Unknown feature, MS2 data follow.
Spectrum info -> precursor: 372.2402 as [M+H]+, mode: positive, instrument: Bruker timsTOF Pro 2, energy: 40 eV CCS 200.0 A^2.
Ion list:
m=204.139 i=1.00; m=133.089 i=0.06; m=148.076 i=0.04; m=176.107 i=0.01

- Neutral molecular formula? C20H29N5O2
- Annotation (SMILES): CCCCN(CC)c1ccc(C(=O)N2CCOC(c3nc(C)n[nH]3)C2)cc1
- Record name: N-butyl-N-ethyl-4-[2-(3-methyl-1H-1,2,4-triazol-5-yl)morpholine-4-carbonyl]aniline
